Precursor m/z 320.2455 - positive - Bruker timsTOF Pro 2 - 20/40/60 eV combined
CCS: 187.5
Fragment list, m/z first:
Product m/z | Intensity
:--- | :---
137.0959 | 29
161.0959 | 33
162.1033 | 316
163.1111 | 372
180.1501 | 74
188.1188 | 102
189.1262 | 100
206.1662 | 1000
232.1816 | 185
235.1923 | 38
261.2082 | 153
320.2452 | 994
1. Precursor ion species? [M+H]+
2. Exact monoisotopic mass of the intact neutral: 319.2372
3. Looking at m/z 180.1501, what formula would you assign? C10H18N3+
4. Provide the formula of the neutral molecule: C17H29N5O
5. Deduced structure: CNC(=O)CN1CCN(c2nc(C)c(CC(C)C)c(C)n2)CC1
